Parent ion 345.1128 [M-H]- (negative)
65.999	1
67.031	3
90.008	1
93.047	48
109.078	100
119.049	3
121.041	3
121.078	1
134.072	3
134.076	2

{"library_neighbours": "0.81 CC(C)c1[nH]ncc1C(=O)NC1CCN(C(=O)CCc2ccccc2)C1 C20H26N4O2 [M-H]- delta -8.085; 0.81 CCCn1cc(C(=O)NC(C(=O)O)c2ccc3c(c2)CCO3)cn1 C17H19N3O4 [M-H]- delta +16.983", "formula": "C17H19ClN4O2", "fragments": "121.041 C6H5N2O-; 109.078 C6H9N2-; 67.031 C3H3N2-", "smiles": "CC(C)c1[nH]ncc1C(=O)NC1CCN(c2cccc(Cl)c2)C1=O", "name": "N-[1-(3-chlorophenyl)-2-oxopyrrolidin-3-yl]-5-(propan-2-yl)-1H-pyrazole-4-carboxamide", "instrument": "Bruker timsTOF Pro 2", "collision_energy": "60 eV", "ccs": "193.2"}
